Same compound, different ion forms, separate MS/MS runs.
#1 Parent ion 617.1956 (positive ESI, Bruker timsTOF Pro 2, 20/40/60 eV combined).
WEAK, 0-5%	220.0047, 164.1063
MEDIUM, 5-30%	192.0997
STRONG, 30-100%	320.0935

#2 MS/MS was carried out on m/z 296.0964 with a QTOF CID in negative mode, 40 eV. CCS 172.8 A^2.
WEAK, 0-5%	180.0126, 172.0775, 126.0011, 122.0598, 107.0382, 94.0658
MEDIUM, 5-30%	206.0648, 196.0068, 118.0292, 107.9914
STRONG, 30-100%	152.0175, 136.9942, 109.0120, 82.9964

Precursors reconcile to 297.1032 from 617.1956 as [2M+Na]+, 297.1037 from 296.0964 as [M-H]-.
Formula	C14H19NO4S
Fragments	from the [2M+Na]+ precursor, 320.0935 C14H19NNaO4S+, 192.0997 C9H15NNaO2+
Smiles	CCOC1CC(NC(=O)c2ccsc2)(C(=O)O)C1(C)C
